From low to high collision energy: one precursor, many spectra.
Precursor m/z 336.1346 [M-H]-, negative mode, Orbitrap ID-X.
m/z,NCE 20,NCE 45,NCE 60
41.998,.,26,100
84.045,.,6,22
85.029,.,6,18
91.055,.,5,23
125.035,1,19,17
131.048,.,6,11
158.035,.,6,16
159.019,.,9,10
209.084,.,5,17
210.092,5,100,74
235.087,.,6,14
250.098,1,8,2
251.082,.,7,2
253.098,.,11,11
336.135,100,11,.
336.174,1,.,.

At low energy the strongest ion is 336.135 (C19H18N3O3-), but at high energy 41.998 (CNO-) outgrows it.
FORMULA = C19H19N3O3
SMILES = N(C(=O)c1ccccc1C)c1ccc(C(=O)NNC(=O)C2CC2)cc1
NAME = N-(4-{[2-(cyclopropylcarbonyl)hydrazino]carbonyl}phenyl)-2-methylbenzamide
